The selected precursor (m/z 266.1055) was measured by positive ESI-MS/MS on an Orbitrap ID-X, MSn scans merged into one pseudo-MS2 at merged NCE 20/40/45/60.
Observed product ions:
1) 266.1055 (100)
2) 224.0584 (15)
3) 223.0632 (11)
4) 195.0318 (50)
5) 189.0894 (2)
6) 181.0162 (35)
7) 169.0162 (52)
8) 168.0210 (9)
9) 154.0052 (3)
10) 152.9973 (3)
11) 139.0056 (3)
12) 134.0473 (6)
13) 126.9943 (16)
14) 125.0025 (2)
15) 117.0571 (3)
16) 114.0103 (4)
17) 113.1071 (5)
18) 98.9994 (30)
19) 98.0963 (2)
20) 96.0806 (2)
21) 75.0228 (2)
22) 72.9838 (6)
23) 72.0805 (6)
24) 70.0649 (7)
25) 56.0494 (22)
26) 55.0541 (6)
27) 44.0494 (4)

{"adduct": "[M+H]+", "formula": "C13H16ClN3O", "fragments": "195.0318 C9H8ClN2O+; 181.0162 C8H6ClN2O+; 169.0162 C7H6ClN2O+", "smiles": "CC1CCN(c2nc3cc(Cl)ccc3o2)CCN1"}
